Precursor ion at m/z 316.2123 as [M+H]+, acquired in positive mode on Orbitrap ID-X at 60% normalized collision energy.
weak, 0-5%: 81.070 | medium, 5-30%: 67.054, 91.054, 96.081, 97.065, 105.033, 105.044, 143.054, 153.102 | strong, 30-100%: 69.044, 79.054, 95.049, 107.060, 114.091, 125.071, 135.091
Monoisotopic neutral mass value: 315.2059. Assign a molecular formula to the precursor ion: C17H26N5O+. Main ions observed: 135.091 C8H11N2+; 107.060 C6H7N2+; 79.054 C6H7+. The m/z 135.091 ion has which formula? C8H11N2+. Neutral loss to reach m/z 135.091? C9H15N3O. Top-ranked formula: C17H25N5O. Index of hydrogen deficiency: 8. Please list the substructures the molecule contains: alcohol, secondary amine, pyrazole. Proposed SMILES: OC1CC(Cn2cccn2)CC1NCc1cc(C2CCC2)[nH]n1.
